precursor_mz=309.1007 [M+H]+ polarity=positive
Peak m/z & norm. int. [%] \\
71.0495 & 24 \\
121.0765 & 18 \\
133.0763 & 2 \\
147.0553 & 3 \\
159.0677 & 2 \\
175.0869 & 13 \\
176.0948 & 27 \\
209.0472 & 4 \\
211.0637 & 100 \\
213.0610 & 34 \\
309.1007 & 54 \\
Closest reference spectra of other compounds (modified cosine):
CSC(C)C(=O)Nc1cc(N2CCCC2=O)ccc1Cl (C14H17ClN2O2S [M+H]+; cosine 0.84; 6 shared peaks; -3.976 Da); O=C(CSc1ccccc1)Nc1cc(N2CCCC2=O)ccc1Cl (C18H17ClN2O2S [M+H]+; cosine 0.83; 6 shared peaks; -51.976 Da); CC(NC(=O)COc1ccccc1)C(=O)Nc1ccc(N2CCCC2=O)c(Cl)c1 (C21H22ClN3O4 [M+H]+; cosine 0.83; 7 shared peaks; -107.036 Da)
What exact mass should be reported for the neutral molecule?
308.0928
What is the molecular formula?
C15H17ClN2O3
Which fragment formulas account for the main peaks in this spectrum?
211.0637 C10H12ClN2O+, 209.0472 C10H10ClN2O+, 176.0948 C10H12N2O+, 175.0869 C10H11N2O+, 71.0495 C4H7O+
Best-matching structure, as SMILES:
O=C(Nc1ccc(N2CCCC2=O)c(Cl)c1)C1CCCO1
Which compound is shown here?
N-[3-chloro-4-(2-oxopyrrolidin-1-yl)phenyl]oxolane-2-carboxamide
Instrument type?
Bruker timsTOF Pro 2
CE:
20/40/60 eV combined
CCS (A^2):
175.3
